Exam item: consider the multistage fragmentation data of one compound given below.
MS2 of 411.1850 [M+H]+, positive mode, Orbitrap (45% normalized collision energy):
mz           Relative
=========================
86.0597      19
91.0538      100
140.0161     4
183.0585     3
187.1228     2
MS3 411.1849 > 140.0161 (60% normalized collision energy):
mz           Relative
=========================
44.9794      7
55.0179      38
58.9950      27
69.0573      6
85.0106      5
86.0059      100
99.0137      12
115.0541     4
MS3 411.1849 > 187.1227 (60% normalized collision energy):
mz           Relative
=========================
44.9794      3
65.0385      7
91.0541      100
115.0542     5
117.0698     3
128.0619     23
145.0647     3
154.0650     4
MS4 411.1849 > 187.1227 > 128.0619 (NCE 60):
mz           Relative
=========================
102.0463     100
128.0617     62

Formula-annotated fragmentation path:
C22H27N4O2S+ -(C16H21N3O)-> C6H6NOS+
C22H27N4O2S+ -(C10H12N2O2S)-> C12H15N2+
formula: C22H26N4O2S
smiles: Cc1nn(Cc2ccccc2)c(C)c1C1COCCN1C(=O)CCc1cncs1
